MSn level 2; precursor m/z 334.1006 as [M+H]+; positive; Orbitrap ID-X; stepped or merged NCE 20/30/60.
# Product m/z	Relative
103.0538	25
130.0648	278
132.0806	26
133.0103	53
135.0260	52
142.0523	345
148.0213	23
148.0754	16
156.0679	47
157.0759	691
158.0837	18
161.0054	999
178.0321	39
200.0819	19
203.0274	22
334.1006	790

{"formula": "C19H15N3OS", "name": "N'-[(2-methyl-1H-indol-3-yl)methylene]-1-benzothiophene-3-carbohydrazide", "smiles": "Cc1[nH]c2ccccc2c1C=NNC(=O)c1csc2ccccc12"}
